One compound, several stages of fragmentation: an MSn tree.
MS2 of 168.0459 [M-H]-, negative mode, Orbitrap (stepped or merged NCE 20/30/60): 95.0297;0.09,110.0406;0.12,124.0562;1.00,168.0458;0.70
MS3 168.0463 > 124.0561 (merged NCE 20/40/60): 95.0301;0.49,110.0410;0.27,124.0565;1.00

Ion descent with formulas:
C8H7FNO2- -(CO2)-> C7H7FN-
Formula: C8H8FNO2
Smiles: CNc1ccc(F)cc1C(=O)O
